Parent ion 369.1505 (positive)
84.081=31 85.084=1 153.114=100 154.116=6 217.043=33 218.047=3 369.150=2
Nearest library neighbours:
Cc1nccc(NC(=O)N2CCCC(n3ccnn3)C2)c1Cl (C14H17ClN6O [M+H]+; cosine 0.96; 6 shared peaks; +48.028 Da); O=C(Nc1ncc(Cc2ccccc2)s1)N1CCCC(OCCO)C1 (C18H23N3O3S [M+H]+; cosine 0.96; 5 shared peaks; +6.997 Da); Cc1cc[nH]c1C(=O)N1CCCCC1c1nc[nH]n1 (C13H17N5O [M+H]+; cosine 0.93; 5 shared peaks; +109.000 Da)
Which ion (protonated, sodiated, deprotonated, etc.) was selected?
[M+H]+
Which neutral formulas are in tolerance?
C13H23F2N4O4P (+2.0 ppm), C14H22F6O4 (+2.7 ppm), C18H20N6OS (+3.5 ppm), C13H26FN4O3PS (-4.1 ppm), C13H24F4O7 (-7.0 ppm); 94 CHNOPSFCl formulas within 10 ppm
Which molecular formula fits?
C18H20N6OS
Which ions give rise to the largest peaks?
217.043 C11H9N2OS+, 153.114 C7H13N4+, 84.081 C5H10N+
Functional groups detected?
urea, benzene ring, piperidine, thiazole
Report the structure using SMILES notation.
Cc1ccccc1-c1cnc(NC(=O)N2CCCC(n3ccnn3)C2)s1
Any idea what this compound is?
N-[5-(2-methylphenyl)-1,3-thiazol-2-yl]-3-(1H-1,2,3-triazol-1-yl)piperidine-1-carboxamide
MS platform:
Bruker timsTOF Pro 2
Collision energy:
20 eV
CCS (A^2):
188.5
